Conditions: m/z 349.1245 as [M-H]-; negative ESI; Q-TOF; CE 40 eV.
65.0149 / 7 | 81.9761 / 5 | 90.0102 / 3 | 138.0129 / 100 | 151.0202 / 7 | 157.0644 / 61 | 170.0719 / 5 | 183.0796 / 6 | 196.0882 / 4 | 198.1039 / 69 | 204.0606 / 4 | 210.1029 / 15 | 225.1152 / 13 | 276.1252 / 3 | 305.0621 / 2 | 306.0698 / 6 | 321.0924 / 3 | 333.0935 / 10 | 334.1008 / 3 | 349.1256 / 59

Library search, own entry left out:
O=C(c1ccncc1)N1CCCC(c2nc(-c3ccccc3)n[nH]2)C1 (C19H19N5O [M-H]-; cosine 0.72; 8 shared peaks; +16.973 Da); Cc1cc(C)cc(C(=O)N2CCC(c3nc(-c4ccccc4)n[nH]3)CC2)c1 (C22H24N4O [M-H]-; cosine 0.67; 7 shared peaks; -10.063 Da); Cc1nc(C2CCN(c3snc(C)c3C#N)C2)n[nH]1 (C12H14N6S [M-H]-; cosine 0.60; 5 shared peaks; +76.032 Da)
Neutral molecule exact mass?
350.1314
State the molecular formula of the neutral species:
C18H18N6S
Precursor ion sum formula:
C18H17N6S-
Fragment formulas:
198.1039 C12H12N3-, 157.0644 C9H7N3-, 138.0129 C5H4N3S-
Predicted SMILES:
Cc1nsc(N2CCCC(c3n[nH]c(-c4ccccc4)n3)C2)c1C#N
